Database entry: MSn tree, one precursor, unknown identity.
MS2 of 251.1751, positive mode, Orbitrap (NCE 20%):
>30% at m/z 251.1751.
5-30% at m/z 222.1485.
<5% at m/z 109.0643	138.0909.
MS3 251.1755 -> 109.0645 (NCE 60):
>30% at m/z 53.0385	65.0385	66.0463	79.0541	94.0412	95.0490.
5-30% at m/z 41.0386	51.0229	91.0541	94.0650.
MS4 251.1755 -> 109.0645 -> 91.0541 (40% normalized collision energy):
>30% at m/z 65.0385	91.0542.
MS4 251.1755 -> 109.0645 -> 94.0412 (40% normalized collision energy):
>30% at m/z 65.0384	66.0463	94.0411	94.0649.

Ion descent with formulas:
C14H23N2O2+ -(C7H14N2O)-> C7H9O+ -(H2O)-> C7H7+
C14H23N2O2+ -(C7H14N2O)-> C7H9O+ -(CH3)-> C6H6O+
adduct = [M+H]+
formula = C14H22N2O2
smiles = C1CC2(CCN1)CC2C(=O)N1CC2CCC(C1)O2
name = 3-{6-azaspiro[2.5]octane-1-carbonyl}-8-oxa-3-azabicyclo[3.2.1]octane
